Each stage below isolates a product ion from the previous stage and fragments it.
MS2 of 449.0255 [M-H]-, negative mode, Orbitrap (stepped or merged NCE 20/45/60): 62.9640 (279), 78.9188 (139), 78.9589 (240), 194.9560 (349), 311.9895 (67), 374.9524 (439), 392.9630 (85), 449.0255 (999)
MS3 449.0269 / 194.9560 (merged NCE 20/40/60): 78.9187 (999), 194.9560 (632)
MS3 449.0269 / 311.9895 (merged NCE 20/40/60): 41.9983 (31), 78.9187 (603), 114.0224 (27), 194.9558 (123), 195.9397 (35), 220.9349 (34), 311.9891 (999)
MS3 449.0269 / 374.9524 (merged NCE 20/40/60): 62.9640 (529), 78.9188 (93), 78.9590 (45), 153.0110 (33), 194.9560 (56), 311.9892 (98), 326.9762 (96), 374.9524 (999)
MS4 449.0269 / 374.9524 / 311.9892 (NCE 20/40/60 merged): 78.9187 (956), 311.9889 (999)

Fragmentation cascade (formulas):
C19H19BrN2O4P-, minus C12H15O4P gives C7H4BrN2-
C19H19BrN2O4P-, minus C4H10O gives C15H9BrN2O3P-, minus O2P gives C15H9BrN2O-
Give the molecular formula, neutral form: C19H20BrN2O4P. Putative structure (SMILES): CCOP(=O)(Cc1ccc(C(=O)Nc2ccc(Br)cc2C#N)cc1)OCC. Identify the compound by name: Ibrolipim.
